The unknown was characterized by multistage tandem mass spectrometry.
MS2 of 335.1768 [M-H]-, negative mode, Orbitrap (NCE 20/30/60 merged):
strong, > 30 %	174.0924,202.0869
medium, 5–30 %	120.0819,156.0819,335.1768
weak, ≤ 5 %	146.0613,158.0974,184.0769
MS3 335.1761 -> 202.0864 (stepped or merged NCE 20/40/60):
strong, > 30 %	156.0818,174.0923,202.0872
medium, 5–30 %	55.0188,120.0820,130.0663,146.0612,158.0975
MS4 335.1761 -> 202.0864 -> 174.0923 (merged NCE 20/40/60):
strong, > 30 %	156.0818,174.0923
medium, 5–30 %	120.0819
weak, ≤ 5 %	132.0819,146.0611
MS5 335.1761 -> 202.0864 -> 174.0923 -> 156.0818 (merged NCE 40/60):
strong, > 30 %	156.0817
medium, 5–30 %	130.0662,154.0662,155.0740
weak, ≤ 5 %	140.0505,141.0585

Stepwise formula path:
C21H23N2O2- -(C9H11N)-> C12H12NO2- -(CO)-> C11H12NO- -(H2O)-> C11H10N-
FORMULA: C21H24N2O2
SMILES: Cc1ccc(NC(=O)C2CC(=O)N(c3ccc(C)cc3C)C2)c(C)c1
